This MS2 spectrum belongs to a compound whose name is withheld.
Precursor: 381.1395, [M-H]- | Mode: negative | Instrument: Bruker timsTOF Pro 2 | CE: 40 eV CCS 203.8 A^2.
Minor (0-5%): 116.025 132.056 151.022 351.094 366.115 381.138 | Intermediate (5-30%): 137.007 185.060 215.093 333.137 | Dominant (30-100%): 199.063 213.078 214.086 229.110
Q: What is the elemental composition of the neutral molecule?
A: C20H22N4O2S
Q: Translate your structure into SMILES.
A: COc1cc(CN(C)c2ccc(-c3nc(C)cc(=O)[nH]3)cn2)ccc1SC
